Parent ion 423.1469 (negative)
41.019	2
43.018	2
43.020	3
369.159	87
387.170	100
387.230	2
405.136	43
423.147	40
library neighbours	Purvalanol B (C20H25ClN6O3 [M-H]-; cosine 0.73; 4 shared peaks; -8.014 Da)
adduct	[M+Cl]-
formula	C17H24BF3N2O4
fragments	387.170 C17H23BF3N2O4-, 369.159 C17H21BF3N2O3-
neutral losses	ClH (hydrogen chloride) to 387.170
smiles	CC(C)CC(NC(=O)C(C)(C)NC(=O)c1ccccc1C(F)(F)F)B(O)O
instrument	Orbitrap ID-X
collision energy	15% (normalized)
